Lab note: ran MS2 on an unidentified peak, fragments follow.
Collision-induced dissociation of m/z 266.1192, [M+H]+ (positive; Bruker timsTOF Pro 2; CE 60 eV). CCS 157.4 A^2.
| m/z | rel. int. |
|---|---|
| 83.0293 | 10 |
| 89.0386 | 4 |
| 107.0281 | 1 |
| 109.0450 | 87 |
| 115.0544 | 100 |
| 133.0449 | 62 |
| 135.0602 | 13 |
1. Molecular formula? C14H16FNO3
2. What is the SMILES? O=C(O)CCCNC(=O)C1(c2ccccc2F)CC1
3. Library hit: 4-{[1-(2-fluorophenyl)cyclopropyl]formamido}butanoic acid
